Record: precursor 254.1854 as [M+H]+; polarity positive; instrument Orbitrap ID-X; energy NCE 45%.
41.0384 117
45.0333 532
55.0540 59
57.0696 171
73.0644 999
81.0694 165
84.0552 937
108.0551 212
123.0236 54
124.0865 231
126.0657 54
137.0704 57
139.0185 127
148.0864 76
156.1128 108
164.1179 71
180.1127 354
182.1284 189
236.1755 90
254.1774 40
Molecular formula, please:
C13H23N3O2
Peak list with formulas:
84.0552 C3H6N3+, 73.0644 C4H9O+, 45.0333 C2H5O+
Proposed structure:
COCC(C)n1ccc(NC(=O)CC(C)(C)C)n1
